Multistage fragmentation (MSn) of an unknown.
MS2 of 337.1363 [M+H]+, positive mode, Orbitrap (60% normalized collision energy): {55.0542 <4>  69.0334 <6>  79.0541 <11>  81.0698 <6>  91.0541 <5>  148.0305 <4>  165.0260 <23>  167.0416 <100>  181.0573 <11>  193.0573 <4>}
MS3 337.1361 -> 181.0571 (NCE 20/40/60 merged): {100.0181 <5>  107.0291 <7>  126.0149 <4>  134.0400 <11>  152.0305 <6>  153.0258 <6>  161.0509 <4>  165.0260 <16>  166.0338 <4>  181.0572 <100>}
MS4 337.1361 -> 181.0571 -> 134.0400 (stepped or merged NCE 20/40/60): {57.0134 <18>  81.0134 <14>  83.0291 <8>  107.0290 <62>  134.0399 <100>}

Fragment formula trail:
C17H19F2N2O3+ -(C8H12O3)-> C9H7F2N2+ -(CH2FN)-> C8H5FN+
Molecular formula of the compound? C17H18F2N2O3. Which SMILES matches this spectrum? N#Cc1cc(F)c(N2CCC(C3CCC(C(=O)O)O3)CC2)c(F)c1.
